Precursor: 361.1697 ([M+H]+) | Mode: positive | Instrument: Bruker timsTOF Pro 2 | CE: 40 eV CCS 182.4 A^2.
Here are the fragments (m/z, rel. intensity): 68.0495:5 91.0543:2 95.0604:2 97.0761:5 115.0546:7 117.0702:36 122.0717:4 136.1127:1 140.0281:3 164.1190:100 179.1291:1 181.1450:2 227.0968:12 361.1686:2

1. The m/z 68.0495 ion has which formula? C4H6N+
2. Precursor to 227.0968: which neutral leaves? C9H10O
3. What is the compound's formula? C18H24N4O2S
4. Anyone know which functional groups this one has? sulfonamide, benzene ring
5. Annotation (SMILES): CC(C)c1nc2n(n1)CCCC2NS(=O)(=O)C1Cc2ccccc2C1
6. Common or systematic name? N-[2-(propan-2-yl)-5H,6H,7H,8H-[1,2,4]triazolo[1,5-a]pyridin-8-yl]-2,3-dihydro-1H-indene-2-sulfonamide
